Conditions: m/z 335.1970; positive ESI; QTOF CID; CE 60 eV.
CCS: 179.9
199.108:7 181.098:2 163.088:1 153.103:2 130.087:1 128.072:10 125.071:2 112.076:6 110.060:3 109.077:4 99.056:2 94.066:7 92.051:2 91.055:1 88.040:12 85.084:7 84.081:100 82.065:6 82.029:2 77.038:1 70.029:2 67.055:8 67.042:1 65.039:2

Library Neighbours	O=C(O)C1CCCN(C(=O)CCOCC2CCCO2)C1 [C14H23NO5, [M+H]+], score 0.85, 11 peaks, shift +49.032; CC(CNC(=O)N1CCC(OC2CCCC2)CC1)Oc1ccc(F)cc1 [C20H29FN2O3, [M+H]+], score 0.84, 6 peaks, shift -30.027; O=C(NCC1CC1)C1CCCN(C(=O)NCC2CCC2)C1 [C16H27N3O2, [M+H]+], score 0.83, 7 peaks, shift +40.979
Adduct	[M+H]+
Neutral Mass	334.1893
Formula	C18H26N2O4
Fragments	199.108 C9H15N2O3+; 128.072 C6H10NO2+; 112.076 C6H10NO+; 94.066 C6H8N+; 88.040 C3H6NO2+; 84.081 C5H10N+; 82.065 C5H8N+; 67.055 C5H7+
Rdbe	7
Groups	carboxylic acid; urea; benzene ring; piperidine
Smiles	CC(C)c1ccccc1OCCNC(=O)N1CCCC(C(=O)O)C1
